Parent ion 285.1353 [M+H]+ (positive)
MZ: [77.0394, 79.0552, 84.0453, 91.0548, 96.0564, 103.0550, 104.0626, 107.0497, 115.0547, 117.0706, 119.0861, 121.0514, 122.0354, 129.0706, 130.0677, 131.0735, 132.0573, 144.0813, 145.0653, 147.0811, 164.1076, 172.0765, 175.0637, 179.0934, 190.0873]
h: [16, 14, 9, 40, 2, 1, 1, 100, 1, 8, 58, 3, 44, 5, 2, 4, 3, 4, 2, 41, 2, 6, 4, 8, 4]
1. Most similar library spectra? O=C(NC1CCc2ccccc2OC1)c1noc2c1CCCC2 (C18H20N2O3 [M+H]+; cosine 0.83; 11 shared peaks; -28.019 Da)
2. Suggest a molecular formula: C15H16N4O2
3. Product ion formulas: 122.0354 C5H4N3O+; 119.0861 C9H11+; 107.0497 C7H7O+
4. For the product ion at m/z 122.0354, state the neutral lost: C10H13NO
5. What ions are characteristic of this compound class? 91.0548 = benzyl/tropylium, 77.0394 = phenyl
6. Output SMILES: c1ccc2c(c1)CN(C(=O)Nc1cccnn1)C(C)CO2
7. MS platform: Bruker timsTOF Pro 2
8. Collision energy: 40 eV
9. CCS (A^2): 162.4
